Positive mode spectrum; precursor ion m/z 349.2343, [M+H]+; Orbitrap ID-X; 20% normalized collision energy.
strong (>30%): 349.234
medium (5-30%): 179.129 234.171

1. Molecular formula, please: C17H28N6O2
2. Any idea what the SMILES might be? Cc1cc(N(C)C)nc(N2CCN(CC(=O)N3CCOCC3)CC2)n1
3. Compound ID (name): 2-{4-[4-(dimethylamino)-6-methylpyrimidin-2-yl]piperazin-1-yl}-1-(morpholin-4-yl)ethan-1-one
